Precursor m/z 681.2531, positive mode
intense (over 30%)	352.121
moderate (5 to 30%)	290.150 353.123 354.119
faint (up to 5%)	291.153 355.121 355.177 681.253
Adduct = [2M+Na]+
Formula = C16H19N5OS
Fragments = 352.121 C16H19N5NaOS+
Instrument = Bruker timsTOF Pro 2
Collision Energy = 20 eV
Ccs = 256.7
